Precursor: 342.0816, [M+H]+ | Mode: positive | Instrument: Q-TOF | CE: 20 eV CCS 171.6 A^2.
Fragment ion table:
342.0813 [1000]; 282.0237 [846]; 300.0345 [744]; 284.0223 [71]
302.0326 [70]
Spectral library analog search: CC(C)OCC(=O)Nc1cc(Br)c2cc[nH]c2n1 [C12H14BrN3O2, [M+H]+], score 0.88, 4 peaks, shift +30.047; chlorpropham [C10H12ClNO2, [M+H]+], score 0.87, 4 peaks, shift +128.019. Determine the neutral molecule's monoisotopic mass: 341.0739. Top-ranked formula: C14H20BrN3O2. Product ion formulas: 300.0345 C11H15BrN3O2+, 282.0237 C11H13BrN3O+. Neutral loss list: C3H6 (propene) to 300.0345. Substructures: ester; piperidine; pyrimidine; aryl bromide. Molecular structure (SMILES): CC(C)OC(=O)CC1CCCN(c2ncc(Br)cn2)C1.
